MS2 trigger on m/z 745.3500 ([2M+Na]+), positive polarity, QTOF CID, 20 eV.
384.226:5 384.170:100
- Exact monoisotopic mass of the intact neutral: 361.1802
- What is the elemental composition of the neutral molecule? C19H24FN3O3
- Key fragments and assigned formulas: 384.170 C19H24FN3NaO3+
